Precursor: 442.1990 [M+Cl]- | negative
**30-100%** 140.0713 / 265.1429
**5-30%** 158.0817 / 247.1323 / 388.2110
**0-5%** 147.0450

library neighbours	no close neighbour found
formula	C22H33NO6
fragments	265.1429 C15H21O4-, 247.1323 C15H19O3-, 140.0713 C7H10NO2-
class	Organoheterocyclic compounds > Naphthofurans
np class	Terpenoids > Sesquiterpenoids > Drimane sesquiterpenoids
smiles	CC(=O)NC(C(=O)OC1CCC(C)(C)C2CC=C3C(=O)OCC3(O)C12C)C(C)C
name	Berkedrimane B
reported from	Penicillium solitum
instrument	Orbitrap ID-X
collision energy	NCE 30
